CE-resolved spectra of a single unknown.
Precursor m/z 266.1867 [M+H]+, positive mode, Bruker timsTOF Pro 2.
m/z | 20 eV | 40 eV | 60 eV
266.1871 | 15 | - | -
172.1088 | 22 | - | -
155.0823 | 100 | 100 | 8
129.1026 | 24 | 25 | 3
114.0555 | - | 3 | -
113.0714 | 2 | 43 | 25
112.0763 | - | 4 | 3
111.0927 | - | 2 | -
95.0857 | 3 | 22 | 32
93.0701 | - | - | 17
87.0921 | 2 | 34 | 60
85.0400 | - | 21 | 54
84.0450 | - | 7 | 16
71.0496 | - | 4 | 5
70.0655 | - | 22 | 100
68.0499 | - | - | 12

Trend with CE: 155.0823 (C7H11N2O2+) dominant early, 70.0655 (C4H8N+) dominant late.
Q: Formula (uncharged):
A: C14H23N3O2
Q: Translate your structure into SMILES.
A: C1(NC(C)=O)CCN(C(=O)NCC2=CCCCC2)C1
